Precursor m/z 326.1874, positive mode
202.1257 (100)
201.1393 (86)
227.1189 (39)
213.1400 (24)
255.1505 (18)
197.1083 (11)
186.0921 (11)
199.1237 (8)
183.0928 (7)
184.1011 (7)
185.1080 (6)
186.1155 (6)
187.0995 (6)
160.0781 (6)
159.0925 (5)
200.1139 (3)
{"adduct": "[M+H]+", "neutral_mass": "325.1790", "formula": "C19H23N3O2", "fragments": "227.1189 C14H15N2O+, 213.1400 C14H17N2+, 201.1393 C13H17N2+", "smiles": "CC(=O)N1CC(C(=O)Nc2c(C(C)C)c(C)nc3ccccc23)C1", "instrument": "Bruker timsTOF Pro 2", "collision_energy": "40 eV", "ccs": "180.4"}
